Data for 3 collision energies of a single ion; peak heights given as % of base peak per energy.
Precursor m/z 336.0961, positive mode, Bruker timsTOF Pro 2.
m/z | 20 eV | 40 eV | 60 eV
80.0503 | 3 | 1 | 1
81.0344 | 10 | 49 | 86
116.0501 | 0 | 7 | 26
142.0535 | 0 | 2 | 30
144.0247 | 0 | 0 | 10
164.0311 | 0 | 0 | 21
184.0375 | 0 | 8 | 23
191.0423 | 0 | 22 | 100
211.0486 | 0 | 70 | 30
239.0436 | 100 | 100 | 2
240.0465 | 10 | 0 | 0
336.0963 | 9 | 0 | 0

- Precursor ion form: [M+H]+
- Neutral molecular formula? C16H12F3N3O2
- Structure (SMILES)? O=C(NCc1ccoc1)c1cccc(-n2nccc2C(F)(F)F)c1
